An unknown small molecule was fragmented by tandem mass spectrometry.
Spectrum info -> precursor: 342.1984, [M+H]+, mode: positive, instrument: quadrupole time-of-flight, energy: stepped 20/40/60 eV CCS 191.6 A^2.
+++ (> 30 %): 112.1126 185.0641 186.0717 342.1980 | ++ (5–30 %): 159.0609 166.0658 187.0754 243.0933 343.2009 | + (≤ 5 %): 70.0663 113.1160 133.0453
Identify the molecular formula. C20H24FN3O. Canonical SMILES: CC1CCN(CC(=O)NC(c2ccncc2)c2ccc(F)cc2)CC1. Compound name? N-[(4-fluorophenyl)(pyridin-4-yl)methyl]-2-(4-methylpiperidin-1-yl)acetamide.
